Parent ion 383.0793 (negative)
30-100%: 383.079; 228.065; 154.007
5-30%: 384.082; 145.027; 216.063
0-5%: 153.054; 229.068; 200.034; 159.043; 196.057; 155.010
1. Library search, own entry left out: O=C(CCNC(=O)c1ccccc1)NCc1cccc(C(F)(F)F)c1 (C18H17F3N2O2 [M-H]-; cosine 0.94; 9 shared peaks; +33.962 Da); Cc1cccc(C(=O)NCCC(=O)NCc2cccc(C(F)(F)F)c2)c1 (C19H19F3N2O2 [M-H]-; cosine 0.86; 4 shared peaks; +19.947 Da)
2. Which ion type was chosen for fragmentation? [M-H]-
3. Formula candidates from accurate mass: C12H22FN4O3PS2 (+2.8 ppm), C18H16ClF3N2O2 (+3.5 ppm), C13H17Cl2F3N6 (+5.7 ppm), C12H21ClF4N2O3S (-8.3 ppm), C13H19F3N4O2S2 (-9.3 ppm); 188 CHNOPSFCl formulas within 10 ppm
4. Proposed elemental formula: C18H16ClF3N2O2
5. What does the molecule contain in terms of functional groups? amide, benzene ring, trifluoromethyl, aryl chloride
6. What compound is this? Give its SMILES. N(Cc1cccc(C(F)(F)F)c1)C(=O)CCNC(=O)c1ccc(Cl)cc1
7. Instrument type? Bruker timsTOF Pro 2
8. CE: 20/40/60 eV combined
9. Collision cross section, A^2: 185.7
